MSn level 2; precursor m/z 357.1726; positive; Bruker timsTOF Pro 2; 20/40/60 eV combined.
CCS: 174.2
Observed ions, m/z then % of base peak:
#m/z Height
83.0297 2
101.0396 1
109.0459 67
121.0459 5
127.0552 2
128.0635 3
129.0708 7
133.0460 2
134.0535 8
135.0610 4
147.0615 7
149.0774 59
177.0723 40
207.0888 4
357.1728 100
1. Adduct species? [M+H]+
2. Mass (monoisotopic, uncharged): 356.1649
3. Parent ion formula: C19H22FN4O2+
4. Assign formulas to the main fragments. 177.0723 C11H10FO+, 149.0774 C10H10F+, 147.0615 C10H8F+, 134.0535 C9H7F+, 109.0459 C7H6F+
5. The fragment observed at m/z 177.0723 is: C11H10FO+
6. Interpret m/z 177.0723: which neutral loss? C8H12N4O
7. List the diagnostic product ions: 109.0459 = fluorobenzyl
8. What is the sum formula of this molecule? C19H21FN4O2
9. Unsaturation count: 11
10. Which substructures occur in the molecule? amide, phenol, aniline nitrogen, benzene ring, pyrrolidine, pyrimidine, aryl fluoride
11. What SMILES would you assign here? Nc1nc(O)cc(C2CCN(C(=O)C3(Cc4ccccc4F)CC3)C2)n1
